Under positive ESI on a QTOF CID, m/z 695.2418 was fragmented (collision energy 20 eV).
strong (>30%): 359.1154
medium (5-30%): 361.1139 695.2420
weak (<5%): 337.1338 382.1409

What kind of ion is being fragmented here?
[2M+Na]+
Uncharged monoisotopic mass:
336.1256
What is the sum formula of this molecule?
C15H20N4O3S
